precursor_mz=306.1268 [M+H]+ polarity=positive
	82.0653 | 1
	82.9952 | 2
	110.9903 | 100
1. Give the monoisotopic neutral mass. 305.1198
2. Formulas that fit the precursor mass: C15H19N3O2S (-0.9 ppm), C13H21FNO4P (+1.0 ppm), C9H18F3N3O5 (-1.1 ppm), C13H13F2N7 (-1.7 ppm), C12H17F2N3O4 (+2.7 ppm); 22 CHNOPSFCl formulas within 5 ppm
3. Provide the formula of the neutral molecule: C15H19N3O2S
4. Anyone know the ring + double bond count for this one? 8
5. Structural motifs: amide; piperidine; thiophene
6. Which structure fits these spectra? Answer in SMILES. CC(C)c1nnc(C2CCN(C(=O)c3ccsc3)CC2)o1
7. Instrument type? Orbitrap ID-X
8. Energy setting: NCE 60%
